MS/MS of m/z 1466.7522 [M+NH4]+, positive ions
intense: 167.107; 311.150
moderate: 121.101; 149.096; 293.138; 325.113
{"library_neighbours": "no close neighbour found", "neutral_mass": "1448.7188", "formula": "C70H112O31", "fragments": "325.113 C12H21O10+, 167.107 C10H15O2+, 149.096 C10H13O+, 121.101 C9H13+", "class": "Terpene glycosides", "smiles": "C=CC(C)(O)CCC=C(C)C(=O)OCC1OC(OC2CCC3(C)C(CCC4(C)C3CC=C3C5CC(C)(C)C(O)CC5(C(=O)O)CCC34C)C2(C)C)C(O)C(OC2OC(CO)C(O)C(OC3OC(CO)C(O)C(OC4OC(COC5OC(CO)C(O)C(O)C5O)C(O)C(O)C4O)C3O)C2O)C1O", "instrument": "Orbitrap ID-X", "collision_energy": "20% (normalized)"}
